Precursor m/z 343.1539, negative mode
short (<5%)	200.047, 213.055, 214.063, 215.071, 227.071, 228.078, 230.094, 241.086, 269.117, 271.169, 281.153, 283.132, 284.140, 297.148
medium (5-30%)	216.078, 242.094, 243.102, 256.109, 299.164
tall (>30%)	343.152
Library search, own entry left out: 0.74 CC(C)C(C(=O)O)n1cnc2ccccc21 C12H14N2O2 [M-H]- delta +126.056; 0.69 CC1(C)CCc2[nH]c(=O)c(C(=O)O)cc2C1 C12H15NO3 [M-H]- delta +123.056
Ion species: [M-H]-
Calculate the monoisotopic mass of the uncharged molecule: 344.1624
From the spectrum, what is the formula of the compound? C20H24O5
Fragmentation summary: 299.164 C19H23O3-; 283.132 C18H19O3-; 256.109 C16H16O3-; 243.102 C15H15O3-; 242.094 C15H14O3-; 228.078 C14H12O3-; 227.071 C14H11O3-; 216.078 C13H12O3-
Which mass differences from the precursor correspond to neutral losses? CO2 (carbon dioxide) to 299.164
Is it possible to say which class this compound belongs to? Prenol lipids / Terpene lactones
Substructures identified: lactone, ketone, phenol, benzene ring
Library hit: Galdosol
Structure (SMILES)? CC(C)c1cc2c(c(O)c1O)C13CCCC(C)(C)C1C(OC3=O)C2=O
Which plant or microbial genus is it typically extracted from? Salvia
MS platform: Orbitrap ID-X
Collision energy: NCE 20/60 merged
